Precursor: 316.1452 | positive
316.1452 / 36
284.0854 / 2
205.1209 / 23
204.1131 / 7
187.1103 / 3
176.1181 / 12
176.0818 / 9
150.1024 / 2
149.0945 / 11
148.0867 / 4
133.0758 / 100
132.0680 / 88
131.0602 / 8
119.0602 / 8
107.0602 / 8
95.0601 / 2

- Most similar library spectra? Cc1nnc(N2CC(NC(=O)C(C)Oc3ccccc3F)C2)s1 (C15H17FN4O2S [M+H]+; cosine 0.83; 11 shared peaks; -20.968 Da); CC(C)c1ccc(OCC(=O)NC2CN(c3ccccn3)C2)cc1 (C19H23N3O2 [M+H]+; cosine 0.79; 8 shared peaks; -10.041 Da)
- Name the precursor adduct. [M+H]+
- Possible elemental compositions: C17H18FN3O2 (-1.2 ppm), C8H20F2N7O2P (-1.6 ppm), C20H17N3O (+2.4 ppm), C10H18FN9S (-3.4 ppm), C10H15F2N9O (+3.7 ppm); 20 CHNOPSFCl formulas within 5 ppm
- Formula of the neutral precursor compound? C17H18FN3O2
- Peak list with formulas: 205.1209 C11H15N3O+; 133.0758 C8H9N2+; 132.0680 C8H8N2+
- Resolved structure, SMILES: c1cccnc1N1CC(NC(=O)C(C)Oc2ccccc2F)C1
- MS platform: Orbitrap ID-X
- CE: 30% (normalized)
